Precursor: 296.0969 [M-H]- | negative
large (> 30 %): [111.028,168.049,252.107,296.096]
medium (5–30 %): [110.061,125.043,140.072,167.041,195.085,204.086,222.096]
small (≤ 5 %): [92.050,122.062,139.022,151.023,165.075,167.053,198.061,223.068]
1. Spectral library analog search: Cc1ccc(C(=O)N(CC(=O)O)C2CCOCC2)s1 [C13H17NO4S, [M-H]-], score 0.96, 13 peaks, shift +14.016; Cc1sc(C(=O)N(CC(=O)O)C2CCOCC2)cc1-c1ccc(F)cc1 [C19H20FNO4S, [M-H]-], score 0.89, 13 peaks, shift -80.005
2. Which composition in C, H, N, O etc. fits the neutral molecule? C14H19NO4S
3. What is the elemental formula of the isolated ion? C14H18NO4S-
4. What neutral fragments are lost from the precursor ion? CO2 (carbon dioxide) to 252.107
5. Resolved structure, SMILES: CCc1ccc(C(=O)N(CC(=O)O)C2CCOCC2)s1
6. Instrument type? Bruker timsTOF Pro 2
7. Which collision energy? 20 eV
